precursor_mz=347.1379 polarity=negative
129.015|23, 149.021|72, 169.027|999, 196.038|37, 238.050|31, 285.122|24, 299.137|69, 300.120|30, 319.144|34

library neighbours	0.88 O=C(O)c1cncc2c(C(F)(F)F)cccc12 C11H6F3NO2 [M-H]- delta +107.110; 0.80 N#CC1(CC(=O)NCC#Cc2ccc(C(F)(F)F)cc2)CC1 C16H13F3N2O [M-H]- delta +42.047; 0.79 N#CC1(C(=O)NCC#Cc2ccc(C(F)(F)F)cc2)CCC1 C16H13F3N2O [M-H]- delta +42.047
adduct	[M-H]-
neutral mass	348.1449
formula	C19H19F3N2O
smiles	N#CC1(CC(=O)NCC#Cc2ccc(C(F)(F)F)cc2)CCCCC1
name	2-(1-cyanocyclohexyl)-N-{3-[4-(trifluoromethyl)phenyl]prop-2-yn-1-yl}acetamide
instrument	Bruker timsTOF Pro 2
collision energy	40 eV
ccs	189.5
